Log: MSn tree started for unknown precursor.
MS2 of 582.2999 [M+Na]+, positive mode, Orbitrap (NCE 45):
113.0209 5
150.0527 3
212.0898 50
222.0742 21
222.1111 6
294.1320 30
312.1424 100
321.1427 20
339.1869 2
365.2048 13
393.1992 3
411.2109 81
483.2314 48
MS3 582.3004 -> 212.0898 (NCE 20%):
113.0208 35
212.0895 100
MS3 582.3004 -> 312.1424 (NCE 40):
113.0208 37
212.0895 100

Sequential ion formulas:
C26H45N3NaO10+ -(C18H30N2O6)-> C8H15NNaO4+
FORMULA	C26H45N3O10
SMILES	C(=O)(NC(C(=O)OC(C)C(=O)NC(C(=O)O)C(C)C)C(C)C)C(OC(=O)C(NC(=O)C(C)O)C(C)C)C(C)C
